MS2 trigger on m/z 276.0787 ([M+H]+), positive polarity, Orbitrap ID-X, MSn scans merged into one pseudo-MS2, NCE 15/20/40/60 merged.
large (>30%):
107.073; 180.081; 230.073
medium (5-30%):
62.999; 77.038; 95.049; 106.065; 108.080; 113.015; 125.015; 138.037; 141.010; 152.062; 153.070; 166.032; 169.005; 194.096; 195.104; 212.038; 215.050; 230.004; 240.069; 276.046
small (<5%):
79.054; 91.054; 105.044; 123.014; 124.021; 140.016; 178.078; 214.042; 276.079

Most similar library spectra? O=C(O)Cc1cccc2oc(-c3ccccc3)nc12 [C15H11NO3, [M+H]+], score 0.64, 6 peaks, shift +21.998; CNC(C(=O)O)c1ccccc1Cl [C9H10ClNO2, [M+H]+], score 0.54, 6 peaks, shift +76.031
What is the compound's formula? C15H14ClNO2
Which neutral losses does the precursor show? CH2O2 (formic acid (or H2O + CO)) to 230.073
Any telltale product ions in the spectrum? 77.038 = phenyl
Structural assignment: Cc1ccccc1NC(C(=O)O)c1ccc(Cl)cc1
